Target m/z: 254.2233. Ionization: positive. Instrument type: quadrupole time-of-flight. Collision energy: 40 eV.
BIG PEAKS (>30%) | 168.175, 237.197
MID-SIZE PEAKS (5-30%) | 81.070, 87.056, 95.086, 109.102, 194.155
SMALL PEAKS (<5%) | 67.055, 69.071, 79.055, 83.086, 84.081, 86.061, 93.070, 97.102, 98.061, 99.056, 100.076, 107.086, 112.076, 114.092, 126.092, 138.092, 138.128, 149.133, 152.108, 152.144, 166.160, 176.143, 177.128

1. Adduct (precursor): [M+H]+
2. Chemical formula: C14H27N3O
3. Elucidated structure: NCCNC(=O)N1CCCC2(CCCCC2)CC1
